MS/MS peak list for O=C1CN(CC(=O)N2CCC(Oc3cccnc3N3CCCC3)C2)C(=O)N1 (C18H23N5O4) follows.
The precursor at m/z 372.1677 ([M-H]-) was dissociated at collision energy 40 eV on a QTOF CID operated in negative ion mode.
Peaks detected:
strong (>30%): 111.0197 163.0883
medium (5-30%): 139.0153 208.0719 97.0040
weak (<5%): 208.0762
